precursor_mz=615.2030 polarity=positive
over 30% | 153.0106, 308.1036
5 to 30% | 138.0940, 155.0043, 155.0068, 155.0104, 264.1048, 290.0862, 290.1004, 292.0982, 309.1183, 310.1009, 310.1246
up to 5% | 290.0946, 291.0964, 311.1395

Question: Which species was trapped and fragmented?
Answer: [2M+H]+
Question: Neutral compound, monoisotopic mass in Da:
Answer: 307.0975
Question: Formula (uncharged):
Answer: C16H18ClNO3
Question: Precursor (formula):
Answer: C32H37Cl2N2O6+
Question: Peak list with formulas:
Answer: 308.1036 C16H19ClNO3+; 290.0946 C16H17ClNO2+; 153.0106 C8H6ClO+
Question: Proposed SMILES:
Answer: Cc1cc(Cl)ccc1C(=O)N1CCC2(CC1)CC2C(=O)O
Question: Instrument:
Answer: Bruker timsTOF Pro 2
Question: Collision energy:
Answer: 40 eV
